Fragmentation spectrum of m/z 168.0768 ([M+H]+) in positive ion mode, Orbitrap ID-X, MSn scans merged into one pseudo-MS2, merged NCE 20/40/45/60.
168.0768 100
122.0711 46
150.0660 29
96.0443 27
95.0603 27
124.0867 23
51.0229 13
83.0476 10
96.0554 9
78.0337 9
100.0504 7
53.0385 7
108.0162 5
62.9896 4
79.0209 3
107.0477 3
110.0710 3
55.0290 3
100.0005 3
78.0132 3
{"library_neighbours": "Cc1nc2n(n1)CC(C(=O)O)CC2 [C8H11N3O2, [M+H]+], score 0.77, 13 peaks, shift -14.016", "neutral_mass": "167.0695", "formula": "C7H9N3O2", "neutral_losses": "H2O (water) to 150.0660; CH2O2 (formic acid (or H2O + CO)) to 122.0711", "smiles": "C1C(C(=O)O)CCc2nncn21"}
